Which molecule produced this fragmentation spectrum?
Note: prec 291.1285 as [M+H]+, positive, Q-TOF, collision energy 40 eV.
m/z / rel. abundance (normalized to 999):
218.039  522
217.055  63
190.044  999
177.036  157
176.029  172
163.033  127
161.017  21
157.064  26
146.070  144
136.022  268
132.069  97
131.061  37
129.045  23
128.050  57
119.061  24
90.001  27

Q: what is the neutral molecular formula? C14H18N4OS. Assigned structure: CC(C)CNC(=O)CSc1nncn1-c1ccccc1.
